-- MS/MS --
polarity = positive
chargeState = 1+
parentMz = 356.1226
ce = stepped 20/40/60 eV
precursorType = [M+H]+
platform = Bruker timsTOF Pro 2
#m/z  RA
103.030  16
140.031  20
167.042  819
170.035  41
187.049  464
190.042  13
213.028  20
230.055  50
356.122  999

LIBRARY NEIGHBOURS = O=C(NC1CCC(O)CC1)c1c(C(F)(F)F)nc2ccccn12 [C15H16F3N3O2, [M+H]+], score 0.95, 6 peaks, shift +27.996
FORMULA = C16H16F3N3O3
PRECURSOR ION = C16H17F3N3O3+
NAME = 4-[2-(trifluoromethyl)imidazo[1,2-a]pyridine-3-amido]cyclohexane-1-carboxylic acid
SMILES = O=C(NC1CCC(C(=O)O)CC1)c1c(C(F)(F)F)nc2ccccn12
